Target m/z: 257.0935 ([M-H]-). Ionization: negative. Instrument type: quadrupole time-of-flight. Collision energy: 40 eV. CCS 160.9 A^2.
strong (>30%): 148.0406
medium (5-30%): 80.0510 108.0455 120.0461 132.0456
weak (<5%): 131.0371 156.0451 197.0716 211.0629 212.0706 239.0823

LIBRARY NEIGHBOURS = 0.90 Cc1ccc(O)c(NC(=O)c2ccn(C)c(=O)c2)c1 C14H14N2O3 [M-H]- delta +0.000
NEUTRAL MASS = 258.1004
FORMULA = C14H14N2O3
PRECURSOR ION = C14H13N2O3-
FRAGMENTS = 148.0406 C8H6NO2-; 132.0456 C8H6NO-; 120.0461 C7H6NO-; 108.0455 C6H6NO-; 80.0510 C5H6N-
RDBE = 9
GROUPS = amide; phenol; benzene ring; pyridine
SMILES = c1(C(=O)Nc2cccc(C)c2O)ccn(C)c(=O)c1
